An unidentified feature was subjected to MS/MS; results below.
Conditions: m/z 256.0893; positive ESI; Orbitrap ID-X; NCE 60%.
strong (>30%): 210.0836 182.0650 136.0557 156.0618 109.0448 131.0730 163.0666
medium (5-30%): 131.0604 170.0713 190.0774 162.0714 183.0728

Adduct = [M+H]+
Neutral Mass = 255.0819
Precursor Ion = C11H12F2N3O2+
Fragments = 210.0836 C10H10F2N3+; 190.0774 C10H9FN3+; 170.0713 C10H8N3+; 163.0666 C9H8FN2+; 131.0604 C8H7N2+
Neutral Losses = CH2O2 (formic acid (or H2O + CO)) to 210.0836
Formula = C11H11F2N3O2
Rdbe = 7
Groups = carboxylic acid; pyridine; pyrazole
Smiles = Cc1cc(C(F)F)c2c(C)nn(CC(=O)O)c2n1
